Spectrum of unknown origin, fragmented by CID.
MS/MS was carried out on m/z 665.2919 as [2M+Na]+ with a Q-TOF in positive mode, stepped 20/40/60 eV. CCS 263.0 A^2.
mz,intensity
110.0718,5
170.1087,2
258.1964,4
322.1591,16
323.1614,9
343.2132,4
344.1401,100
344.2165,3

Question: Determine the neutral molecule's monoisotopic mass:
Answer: 321.1511
Question: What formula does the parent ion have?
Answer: C32H46N6NaO4S2+
Question: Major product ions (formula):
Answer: 344.1401 C16H23N3NaO2S+, 110.0718 C5H8N3+
Question: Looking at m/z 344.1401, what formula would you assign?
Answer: C16H23N3NaO2S+
Question: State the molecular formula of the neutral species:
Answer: C16H23N3O2S
Question: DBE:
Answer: 7
Question: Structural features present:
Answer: sulfone, benzene ring
Question: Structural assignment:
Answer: CCn1ncnc1CS(=O)(=O)c1c(C)c(C)c(C)c(C)c1C
